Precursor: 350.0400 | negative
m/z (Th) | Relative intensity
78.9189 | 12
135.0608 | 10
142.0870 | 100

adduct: [M-H]-
neutral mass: 351.0470
formula: C16H18BrNO3
fragments: 142.0870 C7H12NO2-; 78.9189 Br-
groups: carboxylic acid, amide, benzene ring, aryl bromide
smiles: O=C(O)CCN(Cc1cccc(Br)c1)C(=O)C1CC12CC2
name: 3-{N-[(3-bromophenyl)methyl]-1-{spiro[2.2]pentan-1-yl}formamido}propanoic acid
instrument: Bruker timsTOF Pro 2
collision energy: 40 eV
ccs: 187.5
